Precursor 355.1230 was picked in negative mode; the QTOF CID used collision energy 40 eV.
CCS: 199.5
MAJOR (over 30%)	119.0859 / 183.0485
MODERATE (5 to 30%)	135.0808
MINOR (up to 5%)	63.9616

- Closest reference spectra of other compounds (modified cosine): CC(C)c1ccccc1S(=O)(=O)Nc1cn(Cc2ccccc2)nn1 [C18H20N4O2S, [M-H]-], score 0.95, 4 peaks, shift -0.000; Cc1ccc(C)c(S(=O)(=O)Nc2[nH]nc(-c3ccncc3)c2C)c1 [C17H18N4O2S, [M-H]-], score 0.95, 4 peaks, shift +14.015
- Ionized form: [M-H]-
- Possible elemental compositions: C18H20N4O2S (-1.2 ppm), C18H17F5N2 (-2.6 ppm), C17H24O6S (+2.6 ppm), C13H23F3N4S2 (-3.8 ppm), C14H21F4N2O2P (+7.3 ppm); 80 CHNOPSFCl formulas within 10 ppm
- Give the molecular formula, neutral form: C18H20N4O2S
- SMILES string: CC(C)c1cccc(S(=O)(=O)Nc2cn(Cc3ccccc3)nn2)c1
